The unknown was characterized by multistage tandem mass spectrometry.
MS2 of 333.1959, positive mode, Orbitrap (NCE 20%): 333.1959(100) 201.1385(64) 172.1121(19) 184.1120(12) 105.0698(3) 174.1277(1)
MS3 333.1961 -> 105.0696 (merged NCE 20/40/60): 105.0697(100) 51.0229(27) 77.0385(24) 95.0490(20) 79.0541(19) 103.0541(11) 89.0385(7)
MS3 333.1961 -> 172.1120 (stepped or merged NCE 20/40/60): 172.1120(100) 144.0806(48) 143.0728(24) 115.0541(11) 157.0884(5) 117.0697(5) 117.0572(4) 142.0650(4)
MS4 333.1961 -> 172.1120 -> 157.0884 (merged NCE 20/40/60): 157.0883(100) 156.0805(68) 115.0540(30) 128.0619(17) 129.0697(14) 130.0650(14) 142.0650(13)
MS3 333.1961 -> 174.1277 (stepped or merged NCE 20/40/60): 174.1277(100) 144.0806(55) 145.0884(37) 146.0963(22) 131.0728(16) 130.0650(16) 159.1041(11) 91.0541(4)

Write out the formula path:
C22H25N2O+ -(C14H16N2O)-> C8H9+
C22H25N2O+ -(C10H11NO)-> C12H14N+ -(CH3)-> C11H11N+
C22H25N2O+ -(C10H9NO)-> C12H16N+
1. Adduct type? [M+H]+
2. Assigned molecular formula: C22H24N2O
3. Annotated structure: CCn1cc2c3c(cccc31)CN(C(=O)Cc1ccccc1C)CC2
4. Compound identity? 1-(1-ETHYL-1,3,4,6-TETRAHYDRO-5H-AZEPINO[5,4,3-CD]INDOL-5-YL)-2-(2-METHYLPHENYL)-1-ETHANONE
